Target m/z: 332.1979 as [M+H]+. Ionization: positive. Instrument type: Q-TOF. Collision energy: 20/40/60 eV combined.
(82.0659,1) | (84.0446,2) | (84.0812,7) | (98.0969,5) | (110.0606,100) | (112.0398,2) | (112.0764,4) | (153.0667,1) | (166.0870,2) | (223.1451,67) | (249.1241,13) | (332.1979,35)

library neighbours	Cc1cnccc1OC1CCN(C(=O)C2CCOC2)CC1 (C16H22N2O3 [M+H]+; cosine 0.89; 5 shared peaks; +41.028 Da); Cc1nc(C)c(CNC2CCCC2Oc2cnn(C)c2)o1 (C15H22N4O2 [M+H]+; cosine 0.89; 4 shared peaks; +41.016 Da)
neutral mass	331.1896
candidate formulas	C9H27FN7O3P (+2.8 ppm), C18H25N3O3 (+3.1 ppm), C13H25F4N3O2 (+7.0 ppm), C11H22FN9O2 (+7.8 ppm), C15H27ClFN5 (-9.9 ppm); 24 CHNOPSFCl formulas within 10 ppm
formula	C18H25N3O3
fragments	249.1241 C13H17N2O3+, 223.1451 C12H19N2O2+, 112.0764 C6H10NO+, 110.0606 C6H8NO+, 98.0969 C6H12N+, 84.0812 C5H10N+
groups	amide; lactam; pyridine; piperidine
smiles	CCN1CC(C(=O)N2CCC(Oc3ccncc3C)CC2)CC1=O
